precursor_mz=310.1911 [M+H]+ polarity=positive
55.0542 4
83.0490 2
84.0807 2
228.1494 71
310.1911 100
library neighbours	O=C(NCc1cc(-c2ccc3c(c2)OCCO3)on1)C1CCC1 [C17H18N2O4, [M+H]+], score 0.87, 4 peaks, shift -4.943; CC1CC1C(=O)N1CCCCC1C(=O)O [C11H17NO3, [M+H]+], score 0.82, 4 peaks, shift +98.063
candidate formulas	C19H23N3O (-0.9 ppm), C11H27N5O3S (+1.2 ppm), C14H23F4N3 (+3.3 ppm), C12H20FN9 (+4.1 ppm), C16H24FN3O2 (-4.6 ppm); 7 CHNOPSFCl formulas within 5 ppm
formula	C19H23N3O
smiles	c1cccc(-n2cc(C3CCN(C(=O)C4CCC4)CC3)cn2)c1
name	1-CYCLOBUTANECARBONYL-4-(1-PHENYL-1H-PYRAZOL-4-YL)PIPERIDINE
instrument	Orbitrap ID-X
collision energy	NCE 20
